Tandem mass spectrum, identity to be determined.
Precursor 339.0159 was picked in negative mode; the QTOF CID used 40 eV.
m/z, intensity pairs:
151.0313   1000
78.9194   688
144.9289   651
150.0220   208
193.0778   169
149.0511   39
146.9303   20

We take [M-H]-, so the intact neutral weighs 339.0159 + 1.0073 = 340.0232 Da.
The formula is C14H14BrFN2O2 (+2.7 ppm, RDBE 8).
Assigned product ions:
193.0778 C10H10FN2O-, loss of C4H3BrO
151.0313 C7H4FN2O-, loss of C7H9BrO
149.0511 C8H6FN2-, loss of C6H7BrO2
144.9289 C4H2BrO-, loss of C10H11FN2O
78.9194 Br-, loss of C14H13FN2O2; bromide
The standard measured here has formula C14H14BrFN2O2 and structure c1cc(NC(=O)c2occc2Br)c(NC(C)C)cc1F.
